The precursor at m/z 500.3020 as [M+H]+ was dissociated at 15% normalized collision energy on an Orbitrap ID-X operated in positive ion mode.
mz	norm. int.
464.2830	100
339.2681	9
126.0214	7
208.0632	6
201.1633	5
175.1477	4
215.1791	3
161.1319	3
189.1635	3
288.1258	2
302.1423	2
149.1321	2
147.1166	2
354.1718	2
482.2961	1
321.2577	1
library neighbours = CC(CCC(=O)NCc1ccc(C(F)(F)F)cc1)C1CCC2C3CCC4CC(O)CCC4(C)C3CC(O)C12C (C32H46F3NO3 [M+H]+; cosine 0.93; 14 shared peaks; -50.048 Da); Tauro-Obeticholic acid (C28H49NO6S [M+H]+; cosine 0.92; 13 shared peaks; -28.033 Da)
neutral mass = 499.2968
candidate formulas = C19H42FN7O5S (-1.0 ppm), C27H38FN5O3 (-2.3 ppm), C26H45NO6S (-4.1 ppm); 52 CHNOPSFCl formulas within 5 ppm
formula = C26H45NO6S
fragments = 464.2830 C26H42NO4S+, 339.2681 C24H35O+, 208.0632 C7H14NO4S+, 201.1633 C15H21+, 126.0214 C2H8NO3S+
rdbe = 5
smiles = O=S(=O)(O)CCNC(=O)CCC(C)C1CCC2C3C(O)CC4CC(O)CCC4(C)C3CCC12C
reported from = Homo sapiens
